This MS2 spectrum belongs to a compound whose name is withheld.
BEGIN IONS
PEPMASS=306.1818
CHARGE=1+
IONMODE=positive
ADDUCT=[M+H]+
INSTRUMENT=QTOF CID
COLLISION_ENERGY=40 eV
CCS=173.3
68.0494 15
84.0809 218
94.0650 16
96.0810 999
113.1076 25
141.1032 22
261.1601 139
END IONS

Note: [M+H]+ assumed; M = 306.1818 - 1.0073 = 305.1745 Da.
Considering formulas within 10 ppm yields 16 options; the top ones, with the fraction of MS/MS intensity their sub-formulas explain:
C9H23N9OS -0.3 ppm, 100%
C13H24FN3O4 -1.8 ppm, 100%
C16H23N3O3 +1.9 ppm, 100%
Equal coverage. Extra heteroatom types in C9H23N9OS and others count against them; C16H23N3O3 stands (+1.9 ppm, RDBE 7).
Assigned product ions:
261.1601 C15H21N2O2+, loss of formamide (or NH3 + CO) (CH3NO)
96.0810 C6H10N+, loss of C10H14N2O3
84.0809 C5H10N+, loss of C11H14N2O3; tetrahydropyridinium (piperidine type)
Parts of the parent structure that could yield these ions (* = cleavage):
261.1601 *C1CCCCN1CC(=O)NCCOc1ccccc1
96.0810 *CN1CCCCC1*
84.0809 *C1CCCCN1*
What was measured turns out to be NC(=O)C1CCCCN1CC(=O)NCCOc1ccccc1, i.e. C16H23N3O3.
